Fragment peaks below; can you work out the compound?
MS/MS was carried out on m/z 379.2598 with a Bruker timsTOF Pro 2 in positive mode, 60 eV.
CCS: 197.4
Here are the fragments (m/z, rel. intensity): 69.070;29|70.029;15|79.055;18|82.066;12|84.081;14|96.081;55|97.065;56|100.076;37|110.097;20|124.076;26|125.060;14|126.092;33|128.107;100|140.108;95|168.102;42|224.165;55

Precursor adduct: [M+H]+. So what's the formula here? C21H34N2O4. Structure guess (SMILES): CC(CCC(=O)N1CCOCC2(CC2)C1)CC(=O)N1CCOCC2(CC2)C1.
